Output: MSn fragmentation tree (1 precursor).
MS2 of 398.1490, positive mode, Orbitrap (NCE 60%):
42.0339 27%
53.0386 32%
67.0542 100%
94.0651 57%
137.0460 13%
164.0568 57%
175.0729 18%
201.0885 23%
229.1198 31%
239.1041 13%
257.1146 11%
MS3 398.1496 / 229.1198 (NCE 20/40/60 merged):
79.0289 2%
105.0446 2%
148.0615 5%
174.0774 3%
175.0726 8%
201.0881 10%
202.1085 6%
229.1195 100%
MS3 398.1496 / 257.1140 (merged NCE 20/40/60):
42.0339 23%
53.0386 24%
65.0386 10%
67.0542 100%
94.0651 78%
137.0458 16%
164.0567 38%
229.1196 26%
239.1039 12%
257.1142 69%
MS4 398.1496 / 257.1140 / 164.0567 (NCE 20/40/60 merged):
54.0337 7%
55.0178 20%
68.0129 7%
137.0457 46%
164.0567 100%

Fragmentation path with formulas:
C19H21ClN7O+, minus C8H8ClNO gives C11H13N6+
C19H21ClN7O+, minus C7H8ClN gives C12H13N6O+
ADDUCT: [M+H]+
FORMULA: C19H20ClN7O
SMILES: Cc1ccc(NC(=O)C2CCCN(c3ccc(-n4cncn4)nn3)C2)c(Cl)c1
